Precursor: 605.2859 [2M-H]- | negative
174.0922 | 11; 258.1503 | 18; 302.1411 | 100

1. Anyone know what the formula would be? C17H21NO4
2. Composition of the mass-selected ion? C34H41N2O8-
3. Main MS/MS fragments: 302.1411 C17H20NO4-; 258.1503 C16H20NO2-; 174.0922 C11H12NO-
4. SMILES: COC1(C(=O)O)CCN(C(=O)C2CCc3ccccc3C2)C1
5. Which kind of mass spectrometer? Bruker timsTOF Pro 2
6. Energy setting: stepped 20/40/60 eV
7. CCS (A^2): 243.4
